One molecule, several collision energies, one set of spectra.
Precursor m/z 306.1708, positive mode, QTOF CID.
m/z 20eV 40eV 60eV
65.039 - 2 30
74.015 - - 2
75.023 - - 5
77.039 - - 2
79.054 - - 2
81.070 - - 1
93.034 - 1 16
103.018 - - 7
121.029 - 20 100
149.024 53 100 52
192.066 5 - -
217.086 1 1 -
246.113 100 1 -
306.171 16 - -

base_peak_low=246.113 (C14H16NO3+); base_peak_high=121.029 (C7H5O2+)
Adduct: [M+H]+
Formula: C17H23NO4
Smiles: CCCOC1CCCN(C(=O)c2cccc(C(=O)O)c2)CC1
Name: 3-(4-propoxyazepane-1-carbonyl)benzoic acid
